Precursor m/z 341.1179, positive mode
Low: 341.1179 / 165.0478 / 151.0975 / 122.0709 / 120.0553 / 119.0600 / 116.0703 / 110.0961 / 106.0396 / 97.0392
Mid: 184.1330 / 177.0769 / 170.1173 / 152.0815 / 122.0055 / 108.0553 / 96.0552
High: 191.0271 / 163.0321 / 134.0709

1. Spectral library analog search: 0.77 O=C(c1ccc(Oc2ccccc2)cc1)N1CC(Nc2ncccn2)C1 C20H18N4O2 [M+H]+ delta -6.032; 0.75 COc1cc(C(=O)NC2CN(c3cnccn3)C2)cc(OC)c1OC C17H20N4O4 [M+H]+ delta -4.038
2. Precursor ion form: [M+H]+
3. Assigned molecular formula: C16H16N6OS
4. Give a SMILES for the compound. Cc1nc(-n2cccc2)sc1C(=O)N1CC(Nc2ncccn2)C1
5. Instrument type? Orbitrap ID-X
6. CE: 45% (normalized)
